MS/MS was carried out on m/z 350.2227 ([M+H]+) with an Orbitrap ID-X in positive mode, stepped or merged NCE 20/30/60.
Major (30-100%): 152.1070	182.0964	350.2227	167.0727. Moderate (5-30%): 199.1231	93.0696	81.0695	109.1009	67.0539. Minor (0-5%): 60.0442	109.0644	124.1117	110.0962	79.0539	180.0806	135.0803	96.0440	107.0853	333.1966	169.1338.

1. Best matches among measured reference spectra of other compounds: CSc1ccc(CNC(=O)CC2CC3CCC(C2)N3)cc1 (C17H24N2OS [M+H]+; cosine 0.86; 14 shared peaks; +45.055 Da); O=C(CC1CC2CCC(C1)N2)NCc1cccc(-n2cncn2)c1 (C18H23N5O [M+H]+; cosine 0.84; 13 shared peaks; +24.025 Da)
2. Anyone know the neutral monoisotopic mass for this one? 349.2154
3. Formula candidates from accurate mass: C22H27N3O (0.0 ppm), C9H26F3N9O2 (-2.1 ppm), C20H32NO2P (-4.7 ppm); 10 CHNOPSFCl formulas within 5 ppm
4. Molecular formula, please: C22H27N3O
5. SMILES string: C1C(CC(=O)NC(C)c2ccc(-c3ccncc3)cc2)CC2CCC1N2
